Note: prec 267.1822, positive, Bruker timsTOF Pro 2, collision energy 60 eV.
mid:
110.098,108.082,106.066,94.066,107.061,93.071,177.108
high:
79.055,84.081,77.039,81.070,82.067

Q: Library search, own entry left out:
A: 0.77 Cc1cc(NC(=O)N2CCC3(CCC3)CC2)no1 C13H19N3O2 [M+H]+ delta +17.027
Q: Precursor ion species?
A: [M+H]+
Q: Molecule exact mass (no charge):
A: 266.1743
Q: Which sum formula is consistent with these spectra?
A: C13H22N4O2
Q: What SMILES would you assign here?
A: COCCC1CCCCN(C(=O)c2cnnn2C)C1
